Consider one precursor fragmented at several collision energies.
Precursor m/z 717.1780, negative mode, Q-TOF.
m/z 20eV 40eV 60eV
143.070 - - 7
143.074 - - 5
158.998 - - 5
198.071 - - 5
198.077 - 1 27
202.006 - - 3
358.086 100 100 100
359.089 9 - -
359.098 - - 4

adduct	[2M-H]-
fragments	358.086 C16H18ClFNO5-; 198.077 C9H12NO4-
formula	C16H19ClFNO5
smiles	COc1cc(F)c(C(=O)NCC(C(=O)O)C2CCOCC2)c(Cl)c1
name	3-[(2-chloro-6-fluoro-4-methoxyphenyl)formamido]-2-(oxan-4-yl)propanoic acid
